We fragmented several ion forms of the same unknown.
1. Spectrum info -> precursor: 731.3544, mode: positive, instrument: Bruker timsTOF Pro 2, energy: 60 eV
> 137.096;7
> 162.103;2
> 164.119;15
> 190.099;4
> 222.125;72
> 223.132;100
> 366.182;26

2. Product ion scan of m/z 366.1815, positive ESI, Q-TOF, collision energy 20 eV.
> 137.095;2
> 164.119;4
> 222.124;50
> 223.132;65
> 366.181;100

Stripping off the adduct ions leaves 365.1736 from 731.3544 as [2M+H]+, 365.1742 from 366.1815 as [M+H]+.
FORMULA	C21H23N3O3
FRAGMENTS	from the [M+H]+ precursor, 222.124 C11H16N3O2+, 164.119 C9H14N3+
SMILES	COC(=O)C1CCc2nnc(C(C)Oc3ccc4ccccc4c3)n2CC1
